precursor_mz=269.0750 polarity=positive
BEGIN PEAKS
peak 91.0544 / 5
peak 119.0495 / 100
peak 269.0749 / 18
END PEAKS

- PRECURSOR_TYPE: [M+H]+
- Provide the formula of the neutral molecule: C15H12N2OS
- Structural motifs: amide; benzene ring; thiazole
- Structure, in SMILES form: Cc1cccc(C(=O)Nc2nc3ccccc3s2)c1
- Instrument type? Bruker timsTOF Pro 2
- Which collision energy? 20 eV
- Collision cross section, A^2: 161.6
